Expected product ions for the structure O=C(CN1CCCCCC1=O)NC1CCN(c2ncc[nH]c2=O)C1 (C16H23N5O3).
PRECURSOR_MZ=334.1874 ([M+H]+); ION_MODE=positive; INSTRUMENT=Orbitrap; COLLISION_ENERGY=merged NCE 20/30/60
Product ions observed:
strong (>30%): 98.0961 126.0911 154.0862
medium (5-30%): 44.0493 334.1874
